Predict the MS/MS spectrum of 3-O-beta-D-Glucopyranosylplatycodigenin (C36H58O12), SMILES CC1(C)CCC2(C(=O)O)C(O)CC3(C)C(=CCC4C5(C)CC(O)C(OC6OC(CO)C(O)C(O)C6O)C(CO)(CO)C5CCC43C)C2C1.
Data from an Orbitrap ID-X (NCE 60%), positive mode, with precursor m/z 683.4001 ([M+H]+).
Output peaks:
mz=93.070 int=387
mz=95.085 int=1000
mz=105.070 int=427
mz=107.085 int=464
mz=119.085 int=979
mz=121.101 int=359
mz=131.085 int=396
mz=133.101 int=417
mz=145.101 int=612
mz=159.117 int=375
mz=187.148 int=572
mz=203.143 int=458
